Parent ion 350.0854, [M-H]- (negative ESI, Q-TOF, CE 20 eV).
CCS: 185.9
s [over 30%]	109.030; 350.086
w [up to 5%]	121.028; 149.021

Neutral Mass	351.0929
Candidate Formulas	C20H17NO3S (-0.7 ppm), C12H21N3O5S2 (+1.2 ppm), C14H20Cl2FN3O2 (+2.9 ppm), C12H14ClN9O2 (-9.2 ppm); 97 CHNOPSFCl formulas within 10 ppm
Formula	C20H17NO3S
Groups	amide, benzene ring, thiophene
Smiles	O=C(NC(c1ccccc1)c1cccs1)C1COc2ccccc2O1
Name	N-[phenyl(thiophen-2-yl)methyl]-2,3-dihydro-1,4-benzodioxine-2-carboxamide
